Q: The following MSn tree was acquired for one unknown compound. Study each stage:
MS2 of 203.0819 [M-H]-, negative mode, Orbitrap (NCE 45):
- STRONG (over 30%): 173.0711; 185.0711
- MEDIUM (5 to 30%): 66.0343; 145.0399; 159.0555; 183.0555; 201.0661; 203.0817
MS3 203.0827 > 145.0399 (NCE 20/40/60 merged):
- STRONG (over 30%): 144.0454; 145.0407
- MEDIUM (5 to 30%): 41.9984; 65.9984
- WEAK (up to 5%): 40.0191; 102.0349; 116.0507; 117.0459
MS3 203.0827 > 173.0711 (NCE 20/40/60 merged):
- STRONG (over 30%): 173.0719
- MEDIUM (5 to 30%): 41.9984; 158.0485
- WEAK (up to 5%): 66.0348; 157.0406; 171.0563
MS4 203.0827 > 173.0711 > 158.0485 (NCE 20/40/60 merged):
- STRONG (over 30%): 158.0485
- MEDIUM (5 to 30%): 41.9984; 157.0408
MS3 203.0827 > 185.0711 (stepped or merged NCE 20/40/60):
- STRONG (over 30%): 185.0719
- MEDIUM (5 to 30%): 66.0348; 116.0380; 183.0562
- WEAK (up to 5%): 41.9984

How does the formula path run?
C11H11N2O2- -(C3H6O)-> C8H5N2O-
C11H11N2O2- -(CH2O)-> C10H9N2O- -(CH3)-> C9H6N2O-
C11H11N2O2- -(H2O)-> C11H9N2O-
FORMULA: C11H12N2O2
SMILES: OCCCc1nc(O)c2ccccc2n1
NAME: Pegamine
